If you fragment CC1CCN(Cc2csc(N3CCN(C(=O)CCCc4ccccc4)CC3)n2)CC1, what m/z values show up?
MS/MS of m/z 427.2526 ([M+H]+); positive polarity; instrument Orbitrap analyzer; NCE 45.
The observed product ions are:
HIGH:
182.0749 [C8H12N3S+], 328.1482 [C18H22N3OS+]
MID:
112.0870, 159.0806 [C11H11O+], 184.0906 [C8H14N3S+], 217.0687, 310.1378 [C18H20N3S+], 427.2540 [C24H35N4OS+]
